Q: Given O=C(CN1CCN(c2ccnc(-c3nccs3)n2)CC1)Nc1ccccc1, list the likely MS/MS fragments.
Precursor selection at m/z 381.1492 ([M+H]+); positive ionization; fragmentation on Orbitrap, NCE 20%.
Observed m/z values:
205.0542; 73 | 231.0701; 21 | 260.0961; 104 |
381.1484; 999
